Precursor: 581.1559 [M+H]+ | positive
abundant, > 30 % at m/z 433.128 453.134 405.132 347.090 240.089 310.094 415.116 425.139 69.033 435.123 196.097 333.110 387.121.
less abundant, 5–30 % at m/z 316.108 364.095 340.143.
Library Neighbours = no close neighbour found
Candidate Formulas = C23H26FN6O9P (+0.6 ppm), C27H27F3N2O7S (-0.8 ppm), C21H31F2N6O5PS2 (-2.9 ppm), C26H26ClN8O4P (-2.9 ppm), C13H33ClF3N10O4PS2 (-3.4 ppm); 424 CHNOPSFCl formulas within 5 ppm
Formula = C23H26FN6O9P
Class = Aniline and substituted anilines
Smiles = COc1cc(Nc2ncc(F)c(Nc3ccc4c(n3)N(COP(=O)(O)O)C(=O)C(C)(C)O4)n2)cc(OC)c1OC
Name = Fostamatinib
Instrument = Orbitrap ID-X
Collision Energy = NCE 60%
